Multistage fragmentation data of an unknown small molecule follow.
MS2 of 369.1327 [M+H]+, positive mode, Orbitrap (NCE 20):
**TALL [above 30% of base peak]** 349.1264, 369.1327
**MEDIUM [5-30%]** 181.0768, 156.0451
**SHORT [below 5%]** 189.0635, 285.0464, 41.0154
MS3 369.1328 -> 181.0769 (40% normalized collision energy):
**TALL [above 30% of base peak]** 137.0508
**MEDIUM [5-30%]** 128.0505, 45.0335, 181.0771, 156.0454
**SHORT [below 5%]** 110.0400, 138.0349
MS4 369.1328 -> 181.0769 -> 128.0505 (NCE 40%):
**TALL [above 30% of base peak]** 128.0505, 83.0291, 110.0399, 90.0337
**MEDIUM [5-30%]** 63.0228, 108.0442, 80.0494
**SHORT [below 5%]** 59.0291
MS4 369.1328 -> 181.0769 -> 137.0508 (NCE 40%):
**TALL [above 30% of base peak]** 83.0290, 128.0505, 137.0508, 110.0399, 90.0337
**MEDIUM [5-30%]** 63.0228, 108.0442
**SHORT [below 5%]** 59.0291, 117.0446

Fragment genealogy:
C17H17F4N4O+ -(C8H7F3N2)-> C9H10FN2O+ -(C2H4O)-> C7H6FN2+
- Chemical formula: C17H16F4N4O
- Inferred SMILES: Cc1cnc(C(=O)N2CCN(c3ccc(C(F)(F)F)cn3)CC2)c(F)c1
